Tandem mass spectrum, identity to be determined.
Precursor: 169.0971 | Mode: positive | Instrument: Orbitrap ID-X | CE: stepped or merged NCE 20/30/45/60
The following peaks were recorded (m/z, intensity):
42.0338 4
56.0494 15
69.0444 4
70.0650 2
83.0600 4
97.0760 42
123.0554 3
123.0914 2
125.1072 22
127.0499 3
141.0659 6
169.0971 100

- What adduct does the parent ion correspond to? [M+H]+
- Exact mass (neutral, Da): 168.0899
- Key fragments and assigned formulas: 141.0659 C6H9N2O2+, 125.1072 C7H13N2+, 123.0554 C6H7N2O+, 97.0760 C5H9N2+, 83.0600 C4H7N2+
- What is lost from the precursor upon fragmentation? C2H4 (ethylene) to 141.0659, CO2 (carbon dioxide) to 125.1072
- Proposed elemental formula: C8H12N2O2
- how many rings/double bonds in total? 4
- Identify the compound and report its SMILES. CCn1nc(C)c(C(=O)O)c1C
- Can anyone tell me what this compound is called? 1-Ethyl-3,5-dimethyl-1H-pyrazole-4-carboxylic acid
